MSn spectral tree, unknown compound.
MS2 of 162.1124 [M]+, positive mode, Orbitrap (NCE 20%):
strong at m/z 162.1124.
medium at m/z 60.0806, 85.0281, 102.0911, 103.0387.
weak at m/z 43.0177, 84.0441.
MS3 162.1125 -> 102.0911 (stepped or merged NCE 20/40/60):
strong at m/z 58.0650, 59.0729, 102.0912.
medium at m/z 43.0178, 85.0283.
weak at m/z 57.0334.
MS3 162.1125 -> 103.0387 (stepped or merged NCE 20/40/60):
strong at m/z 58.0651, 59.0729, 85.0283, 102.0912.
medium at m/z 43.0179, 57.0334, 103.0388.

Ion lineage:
C7H16NO3+ -(C2H4O2)-> C5H12NO+
C7H16NO3+ -(C3H9N)-> C4H7O3+
Q: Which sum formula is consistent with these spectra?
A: C7H16NO3+
Q: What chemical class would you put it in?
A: Organic nitrogen compounds > Organonitrogen compounds > Quaternary ammonium salts
Q: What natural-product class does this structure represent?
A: Fatty acids > Fatty esters > Fatty acyl carnitines
Q: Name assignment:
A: L-carnitine
Q: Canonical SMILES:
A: C[N+](C)(C)CC(O)CC(=O)O
Q: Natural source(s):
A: Homo sapiens, Caenorhabditis elegans
